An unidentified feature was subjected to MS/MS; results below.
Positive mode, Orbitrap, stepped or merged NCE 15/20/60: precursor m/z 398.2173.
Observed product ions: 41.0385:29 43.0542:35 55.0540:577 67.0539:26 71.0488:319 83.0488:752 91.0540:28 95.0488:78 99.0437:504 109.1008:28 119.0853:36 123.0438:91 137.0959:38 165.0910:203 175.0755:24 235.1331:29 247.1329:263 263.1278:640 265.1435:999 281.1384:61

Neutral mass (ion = [M+NH4]+): 398.2173 - 18.0338 = 380.1835 Da.
5 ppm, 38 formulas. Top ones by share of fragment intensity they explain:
C20H28O7 -0.1 ppm, 100%
C14H21FN10O2 +0.5 ppm, 94%
C11H22F2N10O3 -2.5 ppm, 98%
C12H26FN8O3P -3.9 ppm, 99%
Consensus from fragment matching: C20H28O7 (-0.1 ppm error, RDBE 7).
The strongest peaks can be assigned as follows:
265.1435 C15H21O4+, loss of C5H11NO3
263.1278 C15H19O4+, loss of C5H13NO3
99.0437 C5H7O2+, loss of C15H25NO5
83.0488 C5H7O+, loss of C15H25NO6
55.0540 C4H7+, loss of C16H25NO7
Which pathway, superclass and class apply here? Terpenoids / Sesquiterpenoids / Germacrane sesquiterpenoids
Structure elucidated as CC=C(C)C(=O)OC1C=C(CO)C(=O)C(OC(=O)C(C)=CCO)C1C(C)C; its formula is C20H28O7.
